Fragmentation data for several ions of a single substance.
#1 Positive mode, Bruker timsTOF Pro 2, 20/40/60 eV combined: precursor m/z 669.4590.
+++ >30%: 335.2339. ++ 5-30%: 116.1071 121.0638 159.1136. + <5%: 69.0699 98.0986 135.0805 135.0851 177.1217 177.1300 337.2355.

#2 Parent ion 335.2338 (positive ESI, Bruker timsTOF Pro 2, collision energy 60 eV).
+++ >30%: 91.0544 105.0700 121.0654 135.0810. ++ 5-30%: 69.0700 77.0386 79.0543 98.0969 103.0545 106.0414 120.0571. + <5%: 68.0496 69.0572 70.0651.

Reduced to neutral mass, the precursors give 334.2259 from 669.4590 as [2M+H]+, 334.2265 from 335.2338 as [M+H]+.
{"formula": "C19H30N2O3", "fragments": "from the [M+H]+ precursor, 121.0654 C8H9O+, 105.0700 C8H9+, 98.0969 C6H12N+, 91.0544 C7H7+, 77.0386 C6H5+", "smiles": "COc1cccc(C(NC(=O)N2CCC(C(C)O)C2)C(C)(C)C)c1"}
